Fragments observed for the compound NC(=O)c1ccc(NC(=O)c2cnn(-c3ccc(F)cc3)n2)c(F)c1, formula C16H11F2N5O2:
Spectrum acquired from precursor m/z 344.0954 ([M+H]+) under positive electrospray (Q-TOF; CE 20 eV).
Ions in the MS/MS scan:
137.051, 4 = C7H6FN2+ | 138.035, 16 = C7H5FNO+ | 139.018, 2 | 189.090, 2 | 190.043, 75 | 327.069, 26 = C16H9F2N4O2+ | 344.097, 100 = C16H12F2N5O2+
